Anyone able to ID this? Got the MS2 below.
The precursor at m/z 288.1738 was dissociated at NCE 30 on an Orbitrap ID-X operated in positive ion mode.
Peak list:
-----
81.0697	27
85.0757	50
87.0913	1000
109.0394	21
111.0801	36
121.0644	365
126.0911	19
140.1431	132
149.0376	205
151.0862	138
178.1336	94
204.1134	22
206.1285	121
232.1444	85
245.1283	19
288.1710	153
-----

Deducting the [M+H]+ adduct from the precursor gives 288.1738 - 1.0073 = 287.1665 Da.
Searched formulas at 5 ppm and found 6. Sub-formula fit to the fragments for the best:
C13H25N3O2S -0.8 ppm, 89%
C11H19F2N7 -1.7 ppm, 65%
C10H23F2N3O4 +3.0 ppm, 43%
C21H21N -3.1 ppm, 7%
C15H26ClNO2 +4.6 ppm, 9%
C13H25N3O2S accounts for the largest share of fragment intensity and is selected (-0.8 ppm, RDBE 3).
Interpretation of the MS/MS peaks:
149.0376 C4H9N2O2S+, loss of C9H17N
140.1431 C9H18N+, loss of C4H8N2O2S
87.0913 C4H11N2+, loss of C9H15NO2S
85.0757 C4H9N2+, loss of C9H17NO2S
The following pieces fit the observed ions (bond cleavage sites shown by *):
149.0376 *S(=O)(=O)N1CCNCC1
140.1431 *N1CCCCC1C1CCC1
87.0913 *N1CCNCC1
85.0757 *N1CCNCC1
Confirmed: O=S(=O)(N1CCNCC1)N1CCCCC1C1CCC1 (C13H25N3O2S).
Record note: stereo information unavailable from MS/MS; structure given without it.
